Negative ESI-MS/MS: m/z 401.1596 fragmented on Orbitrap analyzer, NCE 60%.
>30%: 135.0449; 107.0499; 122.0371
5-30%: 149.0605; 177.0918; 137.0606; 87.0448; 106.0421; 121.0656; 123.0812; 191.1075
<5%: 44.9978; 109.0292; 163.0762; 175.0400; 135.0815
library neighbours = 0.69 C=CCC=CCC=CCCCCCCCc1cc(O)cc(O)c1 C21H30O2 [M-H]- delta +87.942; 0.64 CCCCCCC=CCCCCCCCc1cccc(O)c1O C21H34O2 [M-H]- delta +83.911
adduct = [M-H]-
neutral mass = 402.1679
candidate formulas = C14H29F2N4O3PS (+0.7 ppm), C13H25F3N6O3S (+1.9 ppm), C22H26O7 (-2.4 ppm), C14H27FN2O10 (+4.7 ppm), C16H32Cl2N2O5 (-4.9 ppm); 67 CHNOPSFCl formulas within 5 ppm
formula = C22H26O7
class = Organoheterocyclic compounds > Azaphilones
smiles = CCCC1=CC2=C(CO1)C(=O)C(C)(OC(=O)c1c(C)cc(OC)cc1O)C(O)C2
